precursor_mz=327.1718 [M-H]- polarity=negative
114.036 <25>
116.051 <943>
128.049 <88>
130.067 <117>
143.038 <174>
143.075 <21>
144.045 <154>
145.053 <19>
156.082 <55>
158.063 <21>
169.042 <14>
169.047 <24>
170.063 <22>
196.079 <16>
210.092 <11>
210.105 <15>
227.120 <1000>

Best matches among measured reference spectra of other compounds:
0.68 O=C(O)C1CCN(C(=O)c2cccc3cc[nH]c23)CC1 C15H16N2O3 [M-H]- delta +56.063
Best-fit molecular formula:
C19H24N2O3
Precursor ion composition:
C19H23N2O3-
Key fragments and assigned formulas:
227.120 C14H15N2O-, 143.038 C9H5NO-, 116.051 C8H6N-
Proposed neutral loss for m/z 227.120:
C5H8O2
SMILES:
CC(C)Cn1cc(C(=O)N2CCC(C(=O)O)CC2)c2ccccc21
MS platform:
Bruker timsTOF Pro 2
Collision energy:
60 eV
Collision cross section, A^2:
188.6
